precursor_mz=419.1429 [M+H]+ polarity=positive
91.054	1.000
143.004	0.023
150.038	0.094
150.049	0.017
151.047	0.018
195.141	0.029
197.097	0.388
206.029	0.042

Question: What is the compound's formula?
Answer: C24H22N2O3S
Question: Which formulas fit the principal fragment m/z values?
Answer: 206.029 C10H8NO2S+, 197.097 C14H13O+, 150.038 C8H8NS+, 91.054 C7H7+
Question: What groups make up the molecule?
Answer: amide; lactam; thioether; benzene ring
Question: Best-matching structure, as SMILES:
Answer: O=C(CN1C(=O)CSc2ccccc21)NCc1ccc(OCc2ccccc2)cc1
Question: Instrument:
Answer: Bruker timsTOF Pro 2
Question: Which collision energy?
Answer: 20/40/60 eV combined
Question: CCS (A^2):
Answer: 198.9
